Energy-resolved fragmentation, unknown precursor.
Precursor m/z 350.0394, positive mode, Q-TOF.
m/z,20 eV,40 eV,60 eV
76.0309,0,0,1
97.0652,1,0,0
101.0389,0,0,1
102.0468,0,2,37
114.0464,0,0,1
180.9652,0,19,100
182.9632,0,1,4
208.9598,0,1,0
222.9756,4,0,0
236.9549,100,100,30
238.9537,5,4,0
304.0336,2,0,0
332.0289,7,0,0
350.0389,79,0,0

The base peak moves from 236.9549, C10H6BrO2+, at the lowest energy to 180.9652, C8H6Br+, at the highest.
1. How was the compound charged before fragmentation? [M+H]+
2. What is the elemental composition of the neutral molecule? C16H16BrNO3
3. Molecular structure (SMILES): Cc1cc(Br)c2oc(C(=O)N3CC(O)(C4CC4)C3)cc2c1
